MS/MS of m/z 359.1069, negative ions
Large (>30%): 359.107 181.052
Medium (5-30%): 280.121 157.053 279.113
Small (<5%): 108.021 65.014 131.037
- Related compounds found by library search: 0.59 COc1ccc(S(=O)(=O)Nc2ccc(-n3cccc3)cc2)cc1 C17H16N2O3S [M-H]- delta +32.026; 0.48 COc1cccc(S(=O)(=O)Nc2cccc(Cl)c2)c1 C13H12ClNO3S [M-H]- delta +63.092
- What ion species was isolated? [M-H]-
- Neutral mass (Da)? 360.1144
- Chemical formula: C18H20N2O4S
- What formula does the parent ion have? C18H19N2O4S-
- Annotation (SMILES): COc1ccc(S(=O)(=O)Nc2cccc(N3CCCCC3=O)c2)cc1
- Instrument: Orbitrap ID-X
- CE: NCE 20/45/60 merged
